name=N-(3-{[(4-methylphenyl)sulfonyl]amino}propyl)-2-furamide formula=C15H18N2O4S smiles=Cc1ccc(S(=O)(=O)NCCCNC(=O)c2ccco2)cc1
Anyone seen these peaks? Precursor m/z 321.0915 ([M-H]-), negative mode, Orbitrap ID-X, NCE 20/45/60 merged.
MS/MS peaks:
strong (>30%): 170.0272 [C7H8NO2S-] 321.0904 [C15H17N2O4S-]
medium (5-30%): 41.9980 [CNO-] 67.0183 [C4H3O-] 106.0656 [C7H8N-] 155.0164 [C7H7O2S-] 196.0428 [C9H10NO2S-] 253.0643 [C11H13N2O3S-]
weak (<5%): 63.9619 [O2S-] 79.9806 [H2NO2S-]
